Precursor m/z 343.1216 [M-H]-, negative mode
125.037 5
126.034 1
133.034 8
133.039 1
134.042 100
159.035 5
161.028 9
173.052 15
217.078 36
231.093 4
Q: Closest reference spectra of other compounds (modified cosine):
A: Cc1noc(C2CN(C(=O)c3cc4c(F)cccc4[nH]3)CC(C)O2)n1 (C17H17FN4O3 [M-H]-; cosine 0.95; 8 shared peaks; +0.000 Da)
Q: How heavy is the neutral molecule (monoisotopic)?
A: 344.1285
Q: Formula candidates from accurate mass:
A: C16H25Cl2F3 (+1.0 ppm), C17H17FN4O3 (+1.2 ppm), C12H20F4N4OS (-1.5 ppm), C12H18ClFN8O (+3.7 ppm); 71 CHNOPSFCl formulas within 10 ppm
Q: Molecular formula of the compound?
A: C17H17FN4O3
Q: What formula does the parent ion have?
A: C17H16FN4O3-
Q: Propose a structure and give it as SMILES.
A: Cc1noc(C2CN(C(=O)c3cc4cc(F)ccc4[nH]3)CC(C)O2)n1
Q: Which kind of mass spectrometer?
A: Bruker timsTOF Pro 2
Q: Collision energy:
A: 40 eV
Q: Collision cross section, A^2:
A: 185.8
